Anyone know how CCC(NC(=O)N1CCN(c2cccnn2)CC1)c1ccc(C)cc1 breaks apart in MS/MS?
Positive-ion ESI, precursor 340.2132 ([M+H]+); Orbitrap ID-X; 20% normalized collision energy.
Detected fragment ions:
strong (>30%): 133.1011 [C10H13+] 165.1134 [C8H13N4+] 208.1192 [C9H14N5O+]
medium (5-30%): 105.0698 [C8H9+] 191.0927 [C9H11N4O+]
weak (<5%): 143.1542 340.2119 [C19H26N5O+]
